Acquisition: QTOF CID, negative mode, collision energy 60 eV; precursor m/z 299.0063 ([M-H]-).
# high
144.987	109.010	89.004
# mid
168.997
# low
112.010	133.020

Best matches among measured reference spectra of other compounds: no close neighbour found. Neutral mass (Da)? 300.0136. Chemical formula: C12H10ClFN2O2S. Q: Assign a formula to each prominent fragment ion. 109.010 C6H2FO-; 89.004 C6HO-. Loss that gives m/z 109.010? C6H7ClN2OS. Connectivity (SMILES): Cc1ncsc1NC(=O)COc1ccc(F)c(Cl)c1. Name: 2-(3-chloro-4-fluorophenoxy)-N-(4-methyl-1,3-thiazol-5-yl)acetamide.
